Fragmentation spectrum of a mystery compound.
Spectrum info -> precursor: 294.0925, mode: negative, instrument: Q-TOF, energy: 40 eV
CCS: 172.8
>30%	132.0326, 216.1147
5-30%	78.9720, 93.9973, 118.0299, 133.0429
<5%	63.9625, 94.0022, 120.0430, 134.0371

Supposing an [M-H]- ion, M works out to 294.0925 + 1.0073 = 295.0998 Da.
35 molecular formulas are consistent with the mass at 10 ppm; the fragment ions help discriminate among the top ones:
C13H17N3O3S +2.4 ppm, 98%
C9H16F2N5O2P -4.0 ppm, 93%
C8H15F2N7OS -9.9 ppm, 95%
Annotation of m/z 78.9720 as HNO2S- requires C13H17N3O3S; C8H15F2N7OS cannot supply it.
Result: C13H17N3O3S explains the most MS/MS signal at +2.4 ppm, RDBE 7.
What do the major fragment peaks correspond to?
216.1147 C12H14N3O-, loss of CH2O2S
133.0429 C4H9N2OS-, loss of C9H7NO2
132.0326 C7H4N2O-, loss of C6H12NO2S
118.0299 C7H4NO-, loss of C6H12N2O2S
93.9973 CH4NO2S-, loss of C12H12N2O
78.9720 HNO2S-, loss of C13H15N2O
63.9625 O2S-, loss of C13H16N3O
Fragmentation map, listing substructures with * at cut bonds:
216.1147 *NC1CCCN(c2nc3ccccc3o2)C1
132.0326 *N(*)c1nc2ccccc2o1
118.0299 *c1nc2ccccc2o1
93.9973 *NS(C)(=O)=O
Correct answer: CS(=O)(=O)NC1CCCN(c2nc3ccccc3o2)C1 with formula C13H17N3O3S
